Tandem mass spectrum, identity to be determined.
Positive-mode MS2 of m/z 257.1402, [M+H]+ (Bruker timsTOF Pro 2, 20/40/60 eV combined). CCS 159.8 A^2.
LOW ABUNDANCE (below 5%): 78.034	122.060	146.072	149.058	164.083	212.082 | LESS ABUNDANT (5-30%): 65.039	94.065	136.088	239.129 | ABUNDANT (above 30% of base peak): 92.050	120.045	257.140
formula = C14H16N4O
groups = amide, aniline nitrogen, pyridine
smiles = Cc1ccc(C(=O)Nc2cccnc2N(C)C)cn1
name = N-[2-(dimethylamino)pyridin-3-yl]-6-methylpyridine-3-carboxamide
